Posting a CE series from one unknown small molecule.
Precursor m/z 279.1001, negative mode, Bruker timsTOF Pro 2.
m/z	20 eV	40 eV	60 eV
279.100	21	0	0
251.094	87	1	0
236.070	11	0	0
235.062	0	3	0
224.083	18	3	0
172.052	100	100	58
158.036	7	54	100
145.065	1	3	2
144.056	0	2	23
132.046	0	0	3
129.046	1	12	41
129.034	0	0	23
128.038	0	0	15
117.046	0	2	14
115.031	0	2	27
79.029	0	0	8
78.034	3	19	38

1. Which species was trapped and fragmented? [M-H]-
2. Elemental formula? C14H12N6O
3. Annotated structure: Cc1ccc(NC(=O)c2ccncc2)cc1-n1cnnn1
